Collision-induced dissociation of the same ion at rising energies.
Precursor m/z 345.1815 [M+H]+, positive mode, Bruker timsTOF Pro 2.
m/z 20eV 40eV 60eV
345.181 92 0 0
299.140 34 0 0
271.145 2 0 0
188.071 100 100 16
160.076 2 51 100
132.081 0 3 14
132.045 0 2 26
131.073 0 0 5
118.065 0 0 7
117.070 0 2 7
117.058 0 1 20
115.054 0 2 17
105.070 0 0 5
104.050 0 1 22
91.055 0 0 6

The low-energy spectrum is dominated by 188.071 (C11H10NO2+), the high-energy spectrum by 160.076 (C10H10NO+).
1. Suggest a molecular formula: C19H24N2O4
2. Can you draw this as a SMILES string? CCOC(=O)C1CCCN(C(=O)c2cccc(N3CCCC3=O)c2)C1
3. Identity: ethyl 1-[3-(2-oxopyrrolidin-1-yl)benzoyl]piperidine-3-carboxylate
